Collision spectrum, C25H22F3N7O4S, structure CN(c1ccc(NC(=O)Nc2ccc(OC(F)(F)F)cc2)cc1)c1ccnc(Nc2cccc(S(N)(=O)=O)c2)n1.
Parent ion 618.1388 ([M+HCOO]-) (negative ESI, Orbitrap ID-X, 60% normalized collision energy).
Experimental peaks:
(79.9811, 12) <H2NO2S->
(84.9906, 20) <CF3O->
(132.0567, 16) <C7H6N3->
(176.0327, 9)
(196.0184, 11)
(210.0339, 100)
(263.0601, 6)
(290.1278, 36)
(353.0811, 34)
(354.0890, 6)
(369.1125, 64)
(395.0919, 7)
